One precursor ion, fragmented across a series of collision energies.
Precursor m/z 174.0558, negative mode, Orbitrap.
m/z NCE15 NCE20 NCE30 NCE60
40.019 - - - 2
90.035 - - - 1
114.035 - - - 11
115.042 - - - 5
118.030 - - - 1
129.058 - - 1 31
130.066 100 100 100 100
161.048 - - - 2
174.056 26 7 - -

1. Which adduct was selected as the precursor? [M-H]-
2. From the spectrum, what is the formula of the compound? C10H9NO2
3. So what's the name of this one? 7-methyl-1H-indole-2-carboxylic acid
4. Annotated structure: Cc1cccc2cc(C(=O)O)[nH]c12
